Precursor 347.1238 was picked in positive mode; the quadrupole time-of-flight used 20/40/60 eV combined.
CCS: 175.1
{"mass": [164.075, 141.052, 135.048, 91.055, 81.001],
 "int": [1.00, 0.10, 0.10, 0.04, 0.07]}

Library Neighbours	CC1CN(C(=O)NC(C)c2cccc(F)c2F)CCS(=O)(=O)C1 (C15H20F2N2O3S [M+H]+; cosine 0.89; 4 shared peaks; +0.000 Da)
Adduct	[M+H]+
Formula	C15H20F2N2O3S
Fragments	164.075 C6H14NO2S+, 141.052 C8H7F2+, 135.048 C5H11O2S+, 81.001 CH5O2S+
Smiles	CC1CN(C(=O)NCc2ccc(C(F)F)cc2)CCS(=O)(=O)C1
